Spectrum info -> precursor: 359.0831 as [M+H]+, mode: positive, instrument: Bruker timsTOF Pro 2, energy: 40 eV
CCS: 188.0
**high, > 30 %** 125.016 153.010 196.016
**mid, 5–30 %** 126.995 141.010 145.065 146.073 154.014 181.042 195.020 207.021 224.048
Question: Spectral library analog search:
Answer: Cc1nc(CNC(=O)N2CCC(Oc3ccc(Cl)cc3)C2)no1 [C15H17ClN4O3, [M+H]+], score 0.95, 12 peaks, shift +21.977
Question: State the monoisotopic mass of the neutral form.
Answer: 358.0754
Question: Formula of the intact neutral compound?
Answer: C15H19ClN2O4S
Question: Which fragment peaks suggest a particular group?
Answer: 125.016 = chlorobenzyl
Question: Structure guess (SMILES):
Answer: C(=O)(NC1CCS(=O)(=O)C1)N1CCC(Oc2ccc(Cl)cc2)C1
Question: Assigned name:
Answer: 3-(4-chlorophenoxy)-N-(1,1-dioxo-1lambda6-thiolan-3-yl)pyrrolidine-1-carboxamide
